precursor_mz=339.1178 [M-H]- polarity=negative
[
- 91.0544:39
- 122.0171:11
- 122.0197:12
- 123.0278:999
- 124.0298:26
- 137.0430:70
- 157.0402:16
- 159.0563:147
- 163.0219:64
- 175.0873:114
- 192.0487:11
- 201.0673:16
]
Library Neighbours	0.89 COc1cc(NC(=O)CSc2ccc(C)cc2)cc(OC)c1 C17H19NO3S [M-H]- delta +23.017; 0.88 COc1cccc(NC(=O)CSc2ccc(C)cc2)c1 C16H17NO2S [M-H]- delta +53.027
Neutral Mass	340.1245
Formula	C19H20N2O2S
Smiles	CC(=O)N1CCc2cc(NC(=O)CSc3ccc(C)cc3)ccc21
Instrument	Bruker timsTOF Pro 2
Collision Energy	40 eV
Ccs	192.3
